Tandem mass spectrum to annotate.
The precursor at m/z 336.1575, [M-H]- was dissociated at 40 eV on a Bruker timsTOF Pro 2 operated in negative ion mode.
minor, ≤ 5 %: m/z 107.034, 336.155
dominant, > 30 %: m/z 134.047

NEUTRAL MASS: 337.1651
DIAGNOSTIC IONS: 134.047 = deprotonated adenine
FORMULA: C17H19N7O
GROUPS: amide, pyridine, imidazole, pyrimidine
SMILES: C(=O)(Nc1cnc2c(c1)CCCC2)C(C)n1cnc2c(N)ncnc21
NAME: 2-(6-amino-9H-purin-9-yl)-N-(5,6,7,8-tetrahydroquinolin-3-yl)propanamide
